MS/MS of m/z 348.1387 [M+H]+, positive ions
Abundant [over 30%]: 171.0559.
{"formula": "C17H21N3O3S", "rdbe": "9", "smiles": "CS(=O)(=O)CC1CCCN(C(=O)c2cnn(-c3ccccc3)c2)C1", "name": "3-(methanesulfonylmethyl)-1-(1-phenyl-1H-pyrazole-4-carbonyl)piperidine", "instrument": "Bruker timsTOF Pro 2", "collision_energy": "40 eV"}
